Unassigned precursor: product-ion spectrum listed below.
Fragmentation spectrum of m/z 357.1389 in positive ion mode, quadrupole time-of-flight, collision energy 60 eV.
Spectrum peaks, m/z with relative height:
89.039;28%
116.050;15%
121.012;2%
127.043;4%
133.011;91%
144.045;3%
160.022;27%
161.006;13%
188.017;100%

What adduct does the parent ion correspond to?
[M+H]+
Q: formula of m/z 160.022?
C9H6NS+
Which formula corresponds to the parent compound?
C18H20N4O2S
Identify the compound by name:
3-cyclopropyl-1-[1-(5-phenyl-1,3-thiazole-4-carbonyl)pyrrolidin-3-yl]urea
Inferred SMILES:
c1(-c2scnc2C(=O)N2CCC(NC(=O)NC3CC3)C2)ccccc1
